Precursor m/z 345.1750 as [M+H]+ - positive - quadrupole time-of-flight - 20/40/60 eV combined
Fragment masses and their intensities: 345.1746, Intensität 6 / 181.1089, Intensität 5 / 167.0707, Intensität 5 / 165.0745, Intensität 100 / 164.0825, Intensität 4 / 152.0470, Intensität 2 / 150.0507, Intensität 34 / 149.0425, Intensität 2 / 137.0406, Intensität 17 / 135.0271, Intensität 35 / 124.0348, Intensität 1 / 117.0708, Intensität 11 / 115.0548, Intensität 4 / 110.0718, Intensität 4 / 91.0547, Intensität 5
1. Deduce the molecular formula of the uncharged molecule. C18H24N4OS
2. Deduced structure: CSc1ccccc1CC(C)NC1CCN(c2cnn(C)c2)C1=O
